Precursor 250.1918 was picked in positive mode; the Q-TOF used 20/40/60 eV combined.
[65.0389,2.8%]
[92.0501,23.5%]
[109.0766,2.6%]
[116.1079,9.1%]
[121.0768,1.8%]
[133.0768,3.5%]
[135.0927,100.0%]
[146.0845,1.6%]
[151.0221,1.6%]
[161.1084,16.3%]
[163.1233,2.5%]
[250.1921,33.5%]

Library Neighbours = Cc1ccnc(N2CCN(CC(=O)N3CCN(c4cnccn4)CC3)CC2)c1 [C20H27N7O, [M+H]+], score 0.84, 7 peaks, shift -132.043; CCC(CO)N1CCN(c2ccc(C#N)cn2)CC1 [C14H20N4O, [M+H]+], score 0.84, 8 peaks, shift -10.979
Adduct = [M+H]+
Formula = C14H23N3O
Precursor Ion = C14H24N3O+
Smiles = CCC(CO)N1CCN(c2cccc(C)n2)CC1
Name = 2-[4-(6-methylpyridin-2-yl)piperazin-1-yl]butan-1-ol
